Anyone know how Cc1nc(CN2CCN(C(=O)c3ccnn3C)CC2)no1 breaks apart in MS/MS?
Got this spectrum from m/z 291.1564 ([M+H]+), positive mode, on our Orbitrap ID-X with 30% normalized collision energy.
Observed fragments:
Ion m/z  intensity  ion
97.076  3  C5H9N2+
98.084  6  C5H10N2+
109.040  41  C5H5N2O+
152.082  24  C7H10N3O+
164.082  6  C8H10N3O+
178.098  8  C9H12N3O+
205.108  2  C10H13N4O+
207.124  100  C10H15N4O+
